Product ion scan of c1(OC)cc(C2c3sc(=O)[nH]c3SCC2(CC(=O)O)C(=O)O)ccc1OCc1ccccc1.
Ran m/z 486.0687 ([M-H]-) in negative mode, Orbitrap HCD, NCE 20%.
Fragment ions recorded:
130.9496 = 9%; 213.0776 = 6%; 246.0581 = 12%; 247.0659 = 26%; 304.1330 = 9%;
307.0327 = 29%; 338.1205 = 100%; 348.1226 = 9%; 382.1111 = 25%; 398.0877 = 52%;
442.0775 = 51%
